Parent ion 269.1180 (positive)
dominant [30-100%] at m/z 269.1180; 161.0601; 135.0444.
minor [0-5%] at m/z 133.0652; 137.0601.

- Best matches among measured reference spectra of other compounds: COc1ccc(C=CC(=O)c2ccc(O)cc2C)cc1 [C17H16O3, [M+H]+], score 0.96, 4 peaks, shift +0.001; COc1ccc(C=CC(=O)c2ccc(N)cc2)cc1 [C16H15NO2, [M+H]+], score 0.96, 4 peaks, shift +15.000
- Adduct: [M+H]+
- Chemical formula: C17H16O3
- To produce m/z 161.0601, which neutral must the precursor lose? C7H8O
- Which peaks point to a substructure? 135.0444 = methylenedioxybenzyl or methoxybenzoyl
- Chemical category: Linear 1,3-diarylpropanoids / Chalcones and dihydrochalcones
- What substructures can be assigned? ketone; methoxy; benzene ring
- SMILES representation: COc1ccc(C=CC(=O)c2ccc(OC)cc2)cc1
- Record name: 4,4'-Dimethoxychalcone
- Which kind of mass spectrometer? Orbitrap ID-X
- Energy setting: NCE 20%
